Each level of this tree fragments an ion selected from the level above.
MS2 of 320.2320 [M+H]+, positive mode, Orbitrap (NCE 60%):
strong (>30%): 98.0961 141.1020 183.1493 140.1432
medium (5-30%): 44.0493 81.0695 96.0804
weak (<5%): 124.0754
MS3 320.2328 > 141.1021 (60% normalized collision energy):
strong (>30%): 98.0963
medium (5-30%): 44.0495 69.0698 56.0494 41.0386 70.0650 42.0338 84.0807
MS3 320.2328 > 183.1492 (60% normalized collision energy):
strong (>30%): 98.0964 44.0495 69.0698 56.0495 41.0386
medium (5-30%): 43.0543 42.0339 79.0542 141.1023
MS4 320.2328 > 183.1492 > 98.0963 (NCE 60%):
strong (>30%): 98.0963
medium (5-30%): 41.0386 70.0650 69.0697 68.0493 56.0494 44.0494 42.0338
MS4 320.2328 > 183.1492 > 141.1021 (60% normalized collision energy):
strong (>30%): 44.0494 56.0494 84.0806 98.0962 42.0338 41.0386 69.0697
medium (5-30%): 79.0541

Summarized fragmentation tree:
C18H30N3O2+ -(C11H17NO)-> C7H13N2O+
C18H30N3O2+ -(C8H11NO)-> C10H19N2O+ -(C4H7NO)-> C6H12N+
C18H30N3O2+ -(C8H11NO)-> C10H19N2O+ -(C3H6)-> C7H13N2O+
1. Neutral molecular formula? C18H29N3O2
2. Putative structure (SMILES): CC(C)N1CCC(CNC(=O)NCCOc2ccccc2)CC1
